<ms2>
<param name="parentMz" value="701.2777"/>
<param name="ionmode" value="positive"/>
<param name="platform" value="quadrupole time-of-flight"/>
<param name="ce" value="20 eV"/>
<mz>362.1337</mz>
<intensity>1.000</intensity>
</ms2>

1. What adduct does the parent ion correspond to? [2M+Na]+
2. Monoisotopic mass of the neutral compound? 339.1439
3. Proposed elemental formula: C16H25N3OS2
4. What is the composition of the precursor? C32H50N6NaO2S4+
5. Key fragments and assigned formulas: 362.1337 C16H25N3NaOS2+
